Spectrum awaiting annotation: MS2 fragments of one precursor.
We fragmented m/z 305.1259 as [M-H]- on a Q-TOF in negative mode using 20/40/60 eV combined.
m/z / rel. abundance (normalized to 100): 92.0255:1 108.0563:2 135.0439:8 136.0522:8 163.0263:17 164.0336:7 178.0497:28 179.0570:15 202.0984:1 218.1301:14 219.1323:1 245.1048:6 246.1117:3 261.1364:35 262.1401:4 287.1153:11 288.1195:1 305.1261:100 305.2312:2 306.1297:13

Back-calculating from [M-H]-, 305.1259 + 1.0073 yields a neutral mass of 306.1332 Da.
Tolerance 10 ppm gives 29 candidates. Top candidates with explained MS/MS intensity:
C14H18N4O4 +1.2 ppm, 75%
C14H26O3S2 +2.7 ppm, 70%
C10H22F3N2O3P +3.8 ppm, 75%
C10H14N10O2 +10.0 ppm, 51%
Equal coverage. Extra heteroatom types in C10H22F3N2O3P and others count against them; C14H18N4O4 stands (+1.2 ppm, RDBE 8).
My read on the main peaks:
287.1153 C14H15N4O3-, loss of water (H2O)
261.1364 C13H17N4O2-, loss of carbon dioxide (CO2)
245.1048 C12H13N4O2-, loss of acetic acid (C2H4O2)
179.0570 C7H7N4O2-, loss of C7H10O2
163.0263 C6H3N4O2-, loss of C8H14O2
Fragment-to-structure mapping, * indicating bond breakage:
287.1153 *C(=O)CC1(Cc2nc3c([nH]2)c(=O)[nH]c(=O)n3C)CCCC1
261.1364 *CC1(Cc2nc3c([nH]2)c(=O)[nH]c(=O)n3C)CCCC1
245.1048 *C1(Cc2nc3c([nH]2)c(=O)[nH]c(=O)n3C)CCCC1
179.0570 *Cc1nc2c([nH]1)c(=O)[nH]c(=O)n2C
Record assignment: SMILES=C(=O)(O)CC1(Cc2nc3c([nH]2)c(=O)[nH]c(=O)n3C)CCCC1; formula=C14H18N4O4
